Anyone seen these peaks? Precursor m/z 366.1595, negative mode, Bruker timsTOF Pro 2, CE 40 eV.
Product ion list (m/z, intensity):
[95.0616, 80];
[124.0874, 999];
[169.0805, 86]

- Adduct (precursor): [M+HCOO]-
- Predicted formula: C15H23N5OS
- For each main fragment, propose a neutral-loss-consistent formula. 169.0805 C8H13N2S-, 124.0874 C6H10N3-, 95.0616 C5H7N2-
- Structure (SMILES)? C(C)c1cc(CNC(=O)NCc2csc(C(C)(C)C)n2)[nH]n1
